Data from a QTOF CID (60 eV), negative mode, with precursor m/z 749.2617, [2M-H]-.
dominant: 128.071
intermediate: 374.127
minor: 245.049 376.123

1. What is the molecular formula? C19H22ClN3O3
2. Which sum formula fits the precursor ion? C38H43Cl2N6O6-
3. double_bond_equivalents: 10
4. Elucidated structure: Cc1nn(-c2ccc(Cl)cc2)c(C)c1CC(=O)N1CCC(C(=O)O)CC1
5. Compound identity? 1-{2-[1-(4-chlorophenyl)-3,5-dimethyl-1H-pyrazol-4-yl]acetyl}piperidine-4-carboxylic acid
